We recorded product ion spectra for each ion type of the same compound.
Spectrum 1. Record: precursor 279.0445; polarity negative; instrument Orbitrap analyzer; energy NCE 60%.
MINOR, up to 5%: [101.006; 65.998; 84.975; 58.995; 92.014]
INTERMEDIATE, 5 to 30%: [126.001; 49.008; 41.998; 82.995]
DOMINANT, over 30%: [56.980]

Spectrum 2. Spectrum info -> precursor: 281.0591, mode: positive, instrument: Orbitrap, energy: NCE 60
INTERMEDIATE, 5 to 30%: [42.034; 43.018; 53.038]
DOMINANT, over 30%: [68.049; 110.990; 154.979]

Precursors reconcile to 280.0518 from 279.0445 as [M-H]-, 280.0518 from 281.0591 as [M+H]+.
What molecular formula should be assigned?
C12H12N2O4S
Which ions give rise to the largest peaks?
from the [M+H]+ precursor, 154.979 C6H3O3S+, 110.990 C5H3OS+, 68.049 C4H6N+, 43.018 C2H3O+, 42.034 C2H4N+
Structure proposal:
Cc1noc(C)c1CNC(=O)c1ccc(C(=O)O)s1
